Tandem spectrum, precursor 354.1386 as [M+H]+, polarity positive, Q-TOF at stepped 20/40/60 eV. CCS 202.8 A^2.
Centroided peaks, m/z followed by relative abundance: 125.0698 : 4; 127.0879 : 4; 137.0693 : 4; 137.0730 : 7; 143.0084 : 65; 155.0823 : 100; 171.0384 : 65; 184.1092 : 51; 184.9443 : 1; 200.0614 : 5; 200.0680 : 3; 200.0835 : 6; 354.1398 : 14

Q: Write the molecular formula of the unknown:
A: C17H21ClFN3O2
Q: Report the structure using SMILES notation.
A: CC(C)(NCc1nnc(C2CCCOC2)o1)c1cccc(Cl)c1F
